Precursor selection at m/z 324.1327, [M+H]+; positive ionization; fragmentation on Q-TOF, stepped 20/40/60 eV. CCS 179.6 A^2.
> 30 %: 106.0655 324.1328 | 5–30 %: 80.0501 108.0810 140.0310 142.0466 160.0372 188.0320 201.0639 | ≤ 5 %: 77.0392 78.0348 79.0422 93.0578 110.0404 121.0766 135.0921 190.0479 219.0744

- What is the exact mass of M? 323.1245
- Elemental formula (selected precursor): C16H17F3N3O+
- Exercise: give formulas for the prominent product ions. 201.0639 C9H8F3N2+; 188.0320 C8H5F3NO+; 160.0372 C7H5F3N+; 108.0810 C7H10N+; 106.0655 C7H8N+
- Give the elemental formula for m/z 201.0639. C9H8F3N2+
- The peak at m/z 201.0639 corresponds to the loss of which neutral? C7H9NO
- Provide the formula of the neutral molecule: C16H16F3N3O
- Hydrogen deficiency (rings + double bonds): 9
- Substructure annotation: amide, pyridine, trifluoromethyl
- Name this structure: N,2-dimethyl-N-[(1R)-1-(pyridin-3-yl)ethyl]-6-(trifluoromethyl)pyridine-3-carboxamide
- SMILES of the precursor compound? Cc1nc(C(F)(F)F)ccc1C(=O)N(C)C(C)c1cccnc1
